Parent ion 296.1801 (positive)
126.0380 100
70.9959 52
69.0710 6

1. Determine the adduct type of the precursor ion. [M+H]+
2. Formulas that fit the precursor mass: C12H26FN3O2S (-0.5 ppm), C10H20F3N7 (-1.4 ppm), C13H30NO2PS (-2.2 ppm), C14H30ClNOS (-2.8 ppm), C15H25N3OS (+3.4 ppm); 16 CHNOPSFCl formulas within 10 ppm
3. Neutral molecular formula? C15H25N3OS
4. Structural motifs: urea; thiazole
5. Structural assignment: CCc1nc(CNC(=O)N(CC2CCC2)C(C)C)cs1
6. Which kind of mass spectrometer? Bruker timsTOF Pro 2
7. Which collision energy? 60 eV
8. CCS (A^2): 172.7
